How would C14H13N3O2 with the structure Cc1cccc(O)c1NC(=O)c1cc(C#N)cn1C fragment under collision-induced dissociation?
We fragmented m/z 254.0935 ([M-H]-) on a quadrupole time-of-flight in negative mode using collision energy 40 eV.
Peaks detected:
# mz Int. ion
91.0306 6 C5H3N2-
103.0305 9 C6H3N2-
105.0456 5 C6H5N2-
120.0451 4 C7H6NO-
148.0405 100 C8H6NO2-
CCS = 157.7
